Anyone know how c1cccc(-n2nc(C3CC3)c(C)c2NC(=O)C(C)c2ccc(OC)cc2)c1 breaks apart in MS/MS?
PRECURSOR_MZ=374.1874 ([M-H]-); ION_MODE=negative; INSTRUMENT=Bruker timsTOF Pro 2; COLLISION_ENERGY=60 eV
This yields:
strong (>30%): 119.050 [C8H7O-]
medium (5-30%): 131.046 212.121 [C13H14N3-] 92.052 117.036 [C8H5O-] 155.064 [C10H7N2-] 93.047 211.090 [C13H11N2O-] 316.145
weak (<5%): 120.058
Collision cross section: 199.2
